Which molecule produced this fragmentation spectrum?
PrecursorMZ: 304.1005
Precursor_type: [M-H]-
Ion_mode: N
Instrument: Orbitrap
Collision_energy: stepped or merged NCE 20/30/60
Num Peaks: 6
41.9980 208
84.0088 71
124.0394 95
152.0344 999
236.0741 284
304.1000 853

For [M-H]- the neutral molecule weighs 304.1005 + 1.0073 = 305.1078.
Elemental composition C16H19NO3S (-2.6 ppm, RDBE 8), picked from 20 formulas within 5 ppm.
Sub-formulas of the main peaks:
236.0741 C12H14NO2S-, loss of C4H4O
152.0344 C7H6NO3-, loss of C9H12S
124.0394 C6H6NO2-, loss of C10H12OS
84.0088 C3H2NO2-, loss of C13H16OS
41.9980 CNO-, loss of C15H18O2S; cyanate
All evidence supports C16H19NO3S with the connectivity O=C(NCC(O)c1ccoc1)C1(c2cccs2)CCCC1.
